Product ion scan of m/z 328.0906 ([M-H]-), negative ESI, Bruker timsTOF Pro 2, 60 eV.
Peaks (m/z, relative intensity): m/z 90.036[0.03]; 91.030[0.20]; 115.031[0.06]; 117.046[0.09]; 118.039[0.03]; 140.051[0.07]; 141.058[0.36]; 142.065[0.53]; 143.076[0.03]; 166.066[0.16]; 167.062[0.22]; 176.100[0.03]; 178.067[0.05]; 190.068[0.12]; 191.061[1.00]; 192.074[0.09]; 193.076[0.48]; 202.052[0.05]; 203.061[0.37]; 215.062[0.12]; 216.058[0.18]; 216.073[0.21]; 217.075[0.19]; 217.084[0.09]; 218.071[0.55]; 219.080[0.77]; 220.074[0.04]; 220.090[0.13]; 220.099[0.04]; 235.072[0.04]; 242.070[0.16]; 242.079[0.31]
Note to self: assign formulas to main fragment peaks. 218.071 C14H8N3-; 217.075 C15H9N2-; 203.061 C14H7N2-; 166.066 C12H8N-; 91.030 C5H3N2-
m/z 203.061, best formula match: C14H7N2-
Elemental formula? C17H13F2N3O2
Canonical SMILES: c1cc(C=Cc2cnn(CC(F)F)c2)nc2ccc(C(=O)O)cc12
Molecule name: 2-{2-[1-(2,2-difluoroethyl)-1H-pyrazol-4-yl]ethenyl}quinoline-6-carboxylic acid
